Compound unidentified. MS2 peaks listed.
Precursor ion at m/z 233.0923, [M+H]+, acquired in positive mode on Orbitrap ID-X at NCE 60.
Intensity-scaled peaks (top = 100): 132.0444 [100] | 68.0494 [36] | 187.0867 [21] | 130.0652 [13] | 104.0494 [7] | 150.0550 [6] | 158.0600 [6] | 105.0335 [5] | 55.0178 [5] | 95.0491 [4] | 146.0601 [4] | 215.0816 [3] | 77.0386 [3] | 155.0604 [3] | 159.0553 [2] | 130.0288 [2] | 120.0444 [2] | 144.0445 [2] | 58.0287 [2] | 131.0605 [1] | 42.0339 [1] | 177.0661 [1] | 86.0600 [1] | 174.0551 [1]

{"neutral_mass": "232.0848", "diagnostic_ions": "77.0386 = phenyl", "formula": "C12H12N2O3", "smiles": "Cn1c(CCC(=O)O)nc2ccccc2c1=O", "name": "3-(3-methyl-4-oxo-3,4-dihydroquinazolin-2-yl)propanoic acid"}
